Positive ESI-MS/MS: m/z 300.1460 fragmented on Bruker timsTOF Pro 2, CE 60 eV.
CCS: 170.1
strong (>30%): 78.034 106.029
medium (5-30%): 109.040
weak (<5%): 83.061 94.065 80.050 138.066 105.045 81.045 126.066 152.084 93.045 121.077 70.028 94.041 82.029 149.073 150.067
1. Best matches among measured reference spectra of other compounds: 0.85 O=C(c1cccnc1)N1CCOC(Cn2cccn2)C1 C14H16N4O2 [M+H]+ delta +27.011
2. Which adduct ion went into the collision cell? [M+H]+
3. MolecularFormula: C15H17N5O2
4. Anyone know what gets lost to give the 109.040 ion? C10H13N3O
5. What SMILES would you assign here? COc1ccnc(N2CCN(C(=O)c3ccncc3)CC2)n1
